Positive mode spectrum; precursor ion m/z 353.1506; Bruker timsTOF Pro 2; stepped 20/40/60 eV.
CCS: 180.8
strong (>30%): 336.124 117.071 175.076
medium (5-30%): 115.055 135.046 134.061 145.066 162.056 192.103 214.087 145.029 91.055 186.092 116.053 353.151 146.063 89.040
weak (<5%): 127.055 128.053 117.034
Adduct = [M+H]+
Candidate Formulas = C20H20N2O4 (+2.9 ppm), C18H22F2N2OS (+3.5 ppm), C12H25Cl2F3N4 (+7.1 ppm), C10H22Cl2N10 (+7.7 ppm), C17H22ClFN4O (-9.4 ppm); 73 CHNOPSFCl formulas within 10 ppm
Formula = C20H20N2O4
Neutral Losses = H3N (ammonia) to 336.124
Smiles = NC(=O)c1ccccc1CC(=O)N1CCCC1c1ccc2c(c1)OCO2
